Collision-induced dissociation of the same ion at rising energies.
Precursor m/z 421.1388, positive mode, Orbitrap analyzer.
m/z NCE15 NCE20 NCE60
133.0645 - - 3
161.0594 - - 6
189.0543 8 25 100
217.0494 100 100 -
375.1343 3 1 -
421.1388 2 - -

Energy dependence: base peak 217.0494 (C12H9O4+) at low CE -> 189.0543 (C11H9O3+) at high CE.
1. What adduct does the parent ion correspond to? [M+H]+
2. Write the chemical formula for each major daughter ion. 217.0494 C12H9O4+; 189.0543 C11H9O3+
3. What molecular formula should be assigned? C23H20N2O6
4. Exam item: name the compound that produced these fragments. EiM07-20340
5. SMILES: c1ccc2c(CC(NC(=O)Cc3c(C)c4ccc(O)cc4oc3=O)C(=O)O)c[nH]c2c1
